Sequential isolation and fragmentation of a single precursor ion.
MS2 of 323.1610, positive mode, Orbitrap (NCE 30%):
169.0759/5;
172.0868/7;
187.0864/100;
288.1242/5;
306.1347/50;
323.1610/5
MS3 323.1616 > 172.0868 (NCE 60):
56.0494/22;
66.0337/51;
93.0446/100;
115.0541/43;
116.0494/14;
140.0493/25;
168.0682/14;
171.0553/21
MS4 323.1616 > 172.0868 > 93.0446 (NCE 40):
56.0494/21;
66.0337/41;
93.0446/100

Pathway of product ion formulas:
C17H19N6O+ -(C7H9N3O)-> C10H10N3+ -(C5H5N)-> C5H5N2+
{"adduct": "[M+H]+", "formula": "C17H18N6O", "smiles": "NC(=O)c1cnccc1N1CCC(c2nnc3ccccn23)CC1"}
